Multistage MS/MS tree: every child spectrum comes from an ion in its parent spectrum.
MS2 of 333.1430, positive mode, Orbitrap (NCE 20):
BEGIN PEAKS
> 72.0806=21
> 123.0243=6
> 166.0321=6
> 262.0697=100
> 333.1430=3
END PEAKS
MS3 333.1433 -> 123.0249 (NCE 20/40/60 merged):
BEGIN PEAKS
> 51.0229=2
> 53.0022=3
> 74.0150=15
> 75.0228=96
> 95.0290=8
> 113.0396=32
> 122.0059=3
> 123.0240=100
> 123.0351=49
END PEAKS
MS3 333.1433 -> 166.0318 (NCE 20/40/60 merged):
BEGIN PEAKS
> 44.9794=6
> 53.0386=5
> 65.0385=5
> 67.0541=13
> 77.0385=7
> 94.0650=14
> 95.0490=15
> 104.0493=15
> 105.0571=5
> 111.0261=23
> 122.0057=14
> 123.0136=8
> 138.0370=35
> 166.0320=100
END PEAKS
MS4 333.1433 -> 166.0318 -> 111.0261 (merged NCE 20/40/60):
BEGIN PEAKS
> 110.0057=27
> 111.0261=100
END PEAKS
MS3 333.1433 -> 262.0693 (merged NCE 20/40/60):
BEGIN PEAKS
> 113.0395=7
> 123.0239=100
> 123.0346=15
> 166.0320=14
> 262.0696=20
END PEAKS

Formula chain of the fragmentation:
C18H22FN2OS+ -(C11H18N2S)-> C7H4FO+
C18H22FN2OS+ -(C10H14FN)-> C8H8NOS+ -(C2HNO)-> C6H7S+
C18H22FN2OS+ -(C4H9N)-> C14H13FNOS+
Question: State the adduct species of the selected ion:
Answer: [M+H]+
Question: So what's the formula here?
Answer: C18H21FN2OS
Question: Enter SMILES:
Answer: N(C(=O)c1ccccc1F)c1sc(C)c(C)c1CN1CCCC1
